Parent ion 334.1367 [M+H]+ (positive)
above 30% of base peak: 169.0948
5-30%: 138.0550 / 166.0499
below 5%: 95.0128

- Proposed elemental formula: C14H18F3N3O3
- Assign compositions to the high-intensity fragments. 169.0948 C6H12F3N2+, 166.0499 C8H8NO3+, 138.0550 C7H8NO2+
- Detected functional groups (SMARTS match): amide, tertiary amine, piperazine, furan, trifluoromethyl
- Proposed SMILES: CC(NC(=O)c1ccoc1)C(=O)N1CCN(CC(F)(F)F)CC1
- Instrument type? Orbitrap ID-X
- Energy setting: NCE 15%
